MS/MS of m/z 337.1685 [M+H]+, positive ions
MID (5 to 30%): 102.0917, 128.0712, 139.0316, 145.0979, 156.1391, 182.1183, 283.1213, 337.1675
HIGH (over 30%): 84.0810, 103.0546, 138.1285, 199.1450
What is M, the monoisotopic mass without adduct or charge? 336.1605. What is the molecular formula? C18H25ClN2O2. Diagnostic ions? 84.0810 = tetrahydropyridinium (piperidine type). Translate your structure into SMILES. CC(NC(=O)N1CCC(OCC2CC2)CC1)c1cccc(Cl)c1. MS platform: Bruker timsTOF Pro 2. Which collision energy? stepped 20/40/60 eV. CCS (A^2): 186.8.
